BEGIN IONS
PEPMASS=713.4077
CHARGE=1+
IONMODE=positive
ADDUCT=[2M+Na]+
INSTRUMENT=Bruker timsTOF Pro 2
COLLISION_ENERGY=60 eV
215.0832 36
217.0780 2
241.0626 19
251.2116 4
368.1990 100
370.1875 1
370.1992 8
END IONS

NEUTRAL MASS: 345.2086
PRECURSOR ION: C32H62N6NaO6S2+
FRAGMENTS: 251.2116 C15H27N2O+
FORMULA: C16H31N3O3S
RDBE: 3
GROUPS: sulfonamide; urea; piperidine; long alkyl chain
SMILES: CS(=O)(=O)NCC1CCCCN1C(=O)NC1CCCCCCC1
